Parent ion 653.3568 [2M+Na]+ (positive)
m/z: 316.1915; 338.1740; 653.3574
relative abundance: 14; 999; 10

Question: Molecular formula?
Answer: C19H25NO3
Question: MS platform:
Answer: Bruker timsTOF Pro 2
Question: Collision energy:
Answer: 20/40/60 eV combined
Question: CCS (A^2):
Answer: 244.2
